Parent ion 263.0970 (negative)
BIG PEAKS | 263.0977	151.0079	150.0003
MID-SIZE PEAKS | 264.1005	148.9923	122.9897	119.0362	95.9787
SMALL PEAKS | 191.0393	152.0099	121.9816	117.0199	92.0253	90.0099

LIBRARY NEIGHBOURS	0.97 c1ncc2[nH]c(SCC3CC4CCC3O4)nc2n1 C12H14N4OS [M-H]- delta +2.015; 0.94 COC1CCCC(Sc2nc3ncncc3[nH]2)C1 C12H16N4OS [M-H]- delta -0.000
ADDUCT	[M-H]-
FORMULA	C12H16N4OS
RDBE	7
SMILES	CCOC1CC(CSc2nc3ncncc3[nH]2)C1
INSTRUMENT	Bruker timsTOF Pro 2
COLLISION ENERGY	stepped 20/40/60 eV
CCS	166.1
